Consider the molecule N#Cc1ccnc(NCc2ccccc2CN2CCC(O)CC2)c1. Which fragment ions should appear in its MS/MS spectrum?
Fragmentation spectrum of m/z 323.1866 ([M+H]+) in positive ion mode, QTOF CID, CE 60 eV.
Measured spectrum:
- 76.019,9%
- 77.039,11%
- 79.055,7%
- 91.055,11%
- 103.030,100%
- 103.055,15%
- 105.071,41%
- 117.045,2%
- 117.058,6%
- 118.066,2%
- 121.041,3%
- 130.041,4%
- 192.069,4%
- 193.077,5%
- 205.077,3%
- 207.078,2%
- 220.088,9%
CCS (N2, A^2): 178.3
